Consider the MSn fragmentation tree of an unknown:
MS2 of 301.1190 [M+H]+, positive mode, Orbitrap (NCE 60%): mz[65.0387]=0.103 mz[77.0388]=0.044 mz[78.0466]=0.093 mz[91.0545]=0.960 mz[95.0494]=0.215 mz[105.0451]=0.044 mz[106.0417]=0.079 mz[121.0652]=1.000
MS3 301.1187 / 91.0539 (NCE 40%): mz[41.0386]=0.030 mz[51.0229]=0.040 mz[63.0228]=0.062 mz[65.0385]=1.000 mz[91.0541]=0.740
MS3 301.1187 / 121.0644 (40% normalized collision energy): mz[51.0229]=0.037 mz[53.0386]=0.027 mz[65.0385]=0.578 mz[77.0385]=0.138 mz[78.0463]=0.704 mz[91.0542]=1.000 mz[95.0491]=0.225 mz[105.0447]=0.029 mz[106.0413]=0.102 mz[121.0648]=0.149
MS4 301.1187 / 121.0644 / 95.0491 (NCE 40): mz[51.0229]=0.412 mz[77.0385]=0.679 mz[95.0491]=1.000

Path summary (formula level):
C16H17N2O4+, minus C9H10N2O4 gives C7H7+
C16H17N2O4+, minus C8H8N2O3 gives C8H9O+, minus C2H2 gives C6H7O+
Question: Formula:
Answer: C16H16N2O4
Question: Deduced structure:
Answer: COc1cccc(CN(C)C(=O)c2ccc(C(=O)O)cn2)c1
